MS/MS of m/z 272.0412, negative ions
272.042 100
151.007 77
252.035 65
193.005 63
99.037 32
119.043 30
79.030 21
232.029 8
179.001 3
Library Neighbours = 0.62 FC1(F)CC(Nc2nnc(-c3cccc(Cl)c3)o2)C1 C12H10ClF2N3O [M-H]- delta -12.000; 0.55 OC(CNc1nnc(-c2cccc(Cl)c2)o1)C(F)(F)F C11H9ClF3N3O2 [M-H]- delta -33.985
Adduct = [M-H]-
Neutral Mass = 273.0480
Formula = C11H10ClF2N3O
Smiles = CC(F)(F)CNc1nnc(-c2cccc(Cl)c2)o1
Name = 5-(3-chlorophenyl)-N-(2,2-difluoropropyl)-1,3,4-oxadiazol-2-amine
Instrument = Bruker timsTOF Pro 2
Collision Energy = 20/40/60 eV combined
Ccs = 159.4
